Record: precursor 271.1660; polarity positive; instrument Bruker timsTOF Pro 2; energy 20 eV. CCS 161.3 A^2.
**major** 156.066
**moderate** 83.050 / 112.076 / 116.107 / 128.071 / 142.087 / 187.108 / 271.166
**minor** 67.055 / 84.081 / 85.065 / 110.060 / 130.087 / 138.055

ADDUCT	[M+H]+
FORMULA	C13H22N2O4
SMILES	CN(C(=O)N1CCC(C(=O)O)CC1)C1CCOCC1
